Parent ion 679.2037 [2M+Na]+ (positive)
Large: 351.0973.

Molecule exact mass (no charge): 328.1068. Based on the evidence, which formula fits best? C12H19F3N2O3S. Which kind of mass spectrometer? Bruker timsTOF Pro 2. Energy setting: 20/40/60 eV combined. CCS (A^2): 230.6.
